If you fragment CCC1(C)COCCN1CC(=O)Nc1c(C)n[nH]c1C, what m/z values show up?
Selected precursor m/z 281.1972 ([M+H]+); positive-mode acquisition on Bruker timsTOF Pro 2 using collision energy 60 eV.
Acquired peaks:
[68.050,0.08] C4H6N+; [72.045,0.15] C3H6NO+; [74.061,0.10] C3H8NO+; [80.051,0.08]
[81.045,0.05] C4H5N2+; [84.081,0.05] C5H10N+; [86.060,0.06] C4H8NO+; [95.061,1.00] C5H7N2+
[97.077,0.05] C5H9N2+; [98.096,0.05] C6H12N+; [107.059,0.13] C6H7N2+; [109.077,0.07] C6H9N2+
[110.073,0.05]; [112.087,0.14] C5H10N3+; [124.088,0.20]; [134.072,0.05]
Ion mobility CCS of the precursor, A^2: 166.8
